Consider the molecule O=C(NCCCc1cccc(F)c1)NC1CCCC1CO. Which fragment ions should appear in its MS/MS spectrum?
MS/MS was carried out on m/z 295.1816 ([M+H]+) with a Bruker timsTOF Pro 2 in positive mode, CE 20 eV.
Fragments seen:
81.0707 (9, C6H9+), 98.0972 (3, C6H12N+), 116.1076 (100, C6H14NO+), 154.1035 (26, C9H13FN+), 197.1094 (4, C10H14FN2O+), 277.1717 (8, C16H22FN2O+), 295.1823 (21, C16H24FN2O2+)
Ion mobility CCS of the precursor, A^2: 165.5
